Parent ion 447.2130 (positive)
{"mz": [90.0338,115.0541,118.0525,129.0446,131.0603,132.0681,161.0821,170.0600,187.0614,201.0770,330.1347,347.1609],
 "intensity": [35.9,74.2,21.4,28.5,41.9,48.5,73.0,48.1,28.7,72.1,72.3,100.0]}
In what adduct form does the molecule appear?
[M+H]+
What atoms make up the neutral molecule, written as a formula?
C24H26N6O3
Fragment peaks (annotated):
347.1609 C19H19N6O+; 330.1347 C19H16N5O+; 201.0770 C10H9N4O+; 161.0821 C8H9N4+; 115.0541 C9H7+
Which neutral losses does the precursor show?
C5H8O2 (a Boc group, as isobutene + CO2) to 347.1609
Which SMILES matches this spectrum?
CC(C)(C)OC(=O)NC(Cc1c[nH]c2ccccc12)C(=O)NNc1ncnc2ccccc12
Which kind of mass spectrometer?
Orbitrap ID-X, MSn scans merged into one pseudo-MS2
Which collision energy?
merged NCE 15/20/40/60
